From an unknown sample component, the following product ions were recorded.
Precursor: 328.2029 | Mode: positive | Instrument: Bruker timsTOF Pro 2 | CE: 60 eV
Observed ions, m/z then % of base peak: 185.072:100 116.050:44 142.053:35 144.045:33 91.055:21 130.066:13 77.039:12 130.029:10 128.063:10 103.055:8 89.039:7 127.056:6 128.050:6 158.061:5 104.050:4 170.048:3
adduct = [M+H]+
neutral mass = 327.1947
precursor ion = C19H26N3O2+
fragments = 185.072 C11H9N2O+; 142.053 C9H6N2+; 116.050 C8H6N+
diagnostic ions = 77.039 = phenyl
formula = C19H25N3O2
rdbe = 9
groups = amide, alcohol, benzene ring, pyrazole
smiles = Cn1cc(C(=O)N2CCC(O)CC(C)(C)C2)c(-c2ccccc2)n1
